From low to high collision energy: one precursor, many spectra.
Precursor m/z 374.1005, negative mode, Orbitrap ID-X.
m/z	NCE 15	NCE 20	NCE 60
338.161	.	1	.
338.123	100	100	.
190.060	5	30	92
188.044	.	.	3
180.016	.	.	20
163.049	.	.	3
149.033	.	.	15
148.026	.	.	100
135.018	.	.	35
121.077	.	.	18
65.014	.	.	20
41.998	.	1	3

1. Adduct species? [M+Cl]-
2. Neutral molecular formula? C15H16F3N5O
3. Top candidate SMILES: Cc1cc(NC(=O)N2CCn3nc(C(F)(F)F)cc3C2)cc(C)n1
